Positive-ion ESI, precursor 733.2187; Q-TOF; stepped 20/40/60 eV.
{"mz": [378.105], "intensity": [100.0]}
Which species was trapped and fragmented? [2M+Na]+. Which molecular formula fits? C16H16F3N3O3.
